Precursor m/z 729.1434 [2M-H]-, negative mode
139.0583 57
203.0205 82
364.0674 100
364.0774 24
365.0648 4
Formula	C17H19NO4S2
Fragments	364.0674 C17H18NO4S2-, 203.0205 C8H11O2S2-, 139.0583 C8H11S-
Smiles	CC(C)(C)c1ccc(S(=O)(=O)N2c3ccccc3CC2C(=O)O)s1
Instrument	Bruker timsTOF Pro 2
Collision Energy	20/40/60 eV combined
Ccs	249.8
